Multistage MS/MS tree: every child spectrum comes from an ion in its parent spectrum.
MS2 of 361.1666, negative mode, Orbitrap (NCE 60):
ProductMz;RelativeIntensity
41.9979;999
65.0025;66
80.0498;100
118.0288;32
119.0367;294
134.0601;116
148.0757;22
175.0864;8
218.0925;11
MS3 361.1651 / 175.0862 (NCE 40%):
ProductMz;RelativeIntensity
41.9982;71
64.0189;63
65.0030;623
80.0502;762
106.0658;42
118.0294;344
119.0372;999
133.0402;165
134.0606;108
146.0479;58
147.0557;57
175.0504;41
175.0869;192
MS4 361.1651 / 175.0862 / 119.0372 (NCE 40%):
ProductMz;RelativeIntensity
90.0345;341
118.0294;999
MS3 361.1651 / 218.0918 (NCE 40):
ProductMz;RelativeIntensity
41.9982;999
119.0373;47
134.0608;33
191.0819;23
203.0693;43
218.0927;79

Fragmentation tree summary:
C21H21N4O2-, minus C10H9N gives C11H12N3O2-
1. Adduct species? [M-H]-
2. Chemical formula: C21H22N4O2
3. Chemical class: Indoles
4. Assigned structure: Cc1noc2nc(C(C)C)cc(C(=O)NCCc3c[nH]c4ccccc34)c12
